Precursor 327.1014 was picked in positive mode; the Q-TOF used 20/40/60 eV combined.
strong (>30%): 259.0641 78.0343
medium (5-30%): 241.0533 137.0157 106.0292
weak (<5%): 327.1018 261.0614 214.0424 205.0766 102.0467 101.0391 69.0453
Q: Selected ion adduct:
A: [M+H]+
Q: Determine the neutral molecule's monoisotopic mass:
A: 326.0934
Q: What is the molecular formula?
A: C17H15ClN4O
Q: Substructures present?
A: amide, benzene ring, pyridine, imidazole, aryl chloride
Q: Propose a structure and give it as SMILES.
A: O=C(NCC(c1ccc(Cl)cc1)n1ccnc1)c1ccccn1
